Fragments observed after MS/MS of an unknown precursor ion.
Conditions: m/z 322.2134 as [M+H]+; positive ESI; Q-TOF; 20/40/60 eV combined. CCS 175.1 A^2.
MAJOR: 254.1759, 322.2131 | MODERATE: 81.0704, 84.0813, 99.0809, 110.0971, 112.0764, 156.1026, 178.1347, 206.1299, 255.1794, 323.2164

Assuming [M+H]+, subtracting the adduct gives 322.2134 - 1.0073 = 321.2061 Da for the neutral.
Only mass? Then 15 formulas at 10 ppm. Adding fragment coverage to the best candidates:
C10H27N9OS +0.6 ppm, 77%
C17H27N3O3 +2.7 ppm, 89%
C12H28ClN7O +5.4 ppm, 77%
C10H24FN9O2 +7.5 ppm, 82%
Most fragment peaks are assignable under C17H27N3O3, so it is kept (+2.7 ppm, RDBE 6).
Peak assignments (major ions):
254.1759 C14H24NO3+, loss of C3H4N2
178.1347 C10H16N3+, loss of C7H12O3
112.0764 C6H10NO+, loss of C11H18N2O2
110.0971 C7H12N+, loss of C10H16N2O3
99.0809 C6H11O+, loss of C11H17N3O2
84.0813 C5H10N+, loss of C12H18N2O3
81.0704 C6H9+, loss of C11H19N3O3
Which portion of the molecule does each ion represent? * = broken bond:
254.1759 *CC1CCCN1C(=O)C(C)OCC1CCCCO1
112.0764 *CC1CCCN1C(*)=O
99.0809 *CC1CCCCO1
84.0813 *CC1CCCN1*
Formula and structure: C17H27N3O3; CC(OCC1CCCCO1)C(=O)N1CCCC1Cn1cccn1
